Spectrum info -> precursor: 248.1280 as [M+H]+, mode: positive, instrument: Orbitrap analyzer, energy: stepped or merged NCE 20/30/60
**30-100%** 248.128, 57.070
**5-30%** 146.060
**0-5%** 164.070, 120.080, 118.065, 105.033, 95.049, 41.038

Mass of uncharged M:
247.1208
Which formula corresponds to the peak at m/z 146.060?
C9H8NO+
Single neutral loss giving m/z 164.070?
C5H8O
Peaks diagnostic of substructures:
105.033 = benzoyl, 57.070 = butyl cation
Molecular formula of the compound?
C14H17NO3
Ring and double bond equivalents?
7
Substructure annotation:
carboxylic acid; amide; benzene ring
Tentative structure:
CC(C)(C)C(=O)N1CCc2cc(C(=O)O)ccc21
